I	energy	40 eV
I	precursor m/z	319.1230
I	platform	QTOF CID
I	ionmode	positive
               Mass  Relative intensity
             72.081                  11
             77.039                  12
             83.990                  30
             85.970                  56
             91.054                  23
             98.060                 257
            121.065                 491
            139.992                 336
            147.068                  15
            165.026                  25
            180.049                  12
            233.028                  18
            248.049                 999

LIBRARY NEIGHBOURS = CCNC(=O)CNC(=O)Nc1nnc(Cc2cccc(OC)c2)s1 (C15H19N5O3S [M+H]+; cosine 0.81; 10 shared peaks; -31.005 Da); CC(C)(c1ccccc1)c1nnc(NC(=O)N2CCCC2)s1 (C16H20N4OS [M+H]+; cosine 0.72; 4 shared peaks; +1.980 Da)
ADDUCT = [M+H]+
FORMULA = C15H18N4O2S
GROUPS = methoxy, urea, benzene ring, pyrrolidine
SMILES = COc1cccc(Cc2nnc(NC(=O)N3CCCC3)s2)c1
